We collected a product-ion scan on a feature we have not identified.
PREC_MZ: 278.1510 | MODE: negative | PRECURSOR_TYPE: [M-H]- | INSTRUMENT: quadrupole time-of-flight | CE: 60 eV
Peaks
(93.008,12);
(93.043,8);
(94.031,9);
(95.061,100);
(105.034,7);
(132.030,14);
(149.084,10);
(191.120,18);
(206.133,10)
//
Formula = C14H21N3O3
Smiles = CCn1cc(C(=O)N2CCCCC2CCC(=O)O)cn1
